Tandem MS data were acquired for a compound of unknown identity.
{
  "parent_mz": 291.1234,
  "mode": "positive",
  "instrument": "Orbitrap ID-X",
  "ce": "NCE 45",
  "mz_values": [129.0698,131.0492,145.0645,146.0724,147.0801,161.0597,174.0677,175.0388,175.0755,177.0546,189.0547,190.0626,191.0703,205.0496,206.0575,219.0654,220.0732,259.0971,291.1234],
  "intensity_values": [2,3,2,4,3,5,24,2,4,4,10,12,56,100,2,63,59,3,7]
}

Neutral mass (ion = [M+H]+): 291.1234 - 1.0073 = 290.1161 Da.
Mass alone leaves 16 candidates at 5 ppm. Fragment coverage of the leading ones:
C7H20FN4O5P +2.0 ppm, 71%
C16H18O5 +2.4 ppm, 100%
C14H20F2O2S +3.2 ppm, 88%
Fragment-based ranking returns C16H18O5; error = +2.4 ppm, RDBE = 8.
My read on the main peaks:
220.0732 C12H12O4+, loss of C4H7O
219.0654 C12H11O4+, loss of C4H8O
205.0496 C11H9O4+, loss of C5H10O
191.0703 C11H11O3+, loss of C5H8O2
190.0626 C11H10O3+, loss of C5H9O2
189.0547 C11H9O3+, loss of C5H10O2
177.0546 C10H9O3+, loss of C6H10O2
174.0677 C11H10O2+, loss of C5H9O3
161.0597 C10H9O2+, loss of C6H10O3
Cleavage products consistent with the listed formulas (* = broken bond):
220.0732 *Cc1c(OC)cc2oc(=O)ccc2c1OC
219.0654 *Cc1c(OC)cc2oc(=O)ccc2c1OC
205.0496 *c1c(OC)cc2oc(=O)ccc2c1OC
Thus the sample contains (-)-Toddanol (C16H18O5), drawn as C=C(C)C(O)Cc1c(OC)cc2oc(=O)ccc2c1OC.
